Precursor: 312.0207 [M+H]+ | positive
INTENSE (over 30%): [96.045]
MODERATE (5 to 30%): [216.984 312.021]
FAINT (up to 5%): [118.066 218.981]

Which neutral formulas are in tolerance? C12H10ClN3O3S (+0.9 ppm), C10H3F6N3O2 (+1.5 ppm), C7H13ClF3N3OS2 (-2.1 ppm), C8H3F2N9OS (-4.9 ppm), C8H16Cl2FNO4S (-8.6 ppm); 75 CHNOPSFCl formulas within 10 ppm
Identify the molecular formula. C12H10ClN3O3S
Top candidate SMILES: C(NS(=O)(=O)c1cccc(Cl)c1C#N)c1ncc(C)o1
Instrument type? Bruker timsTOF Pro 2
Energy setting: 20 eV
Collision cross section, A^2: 160.8
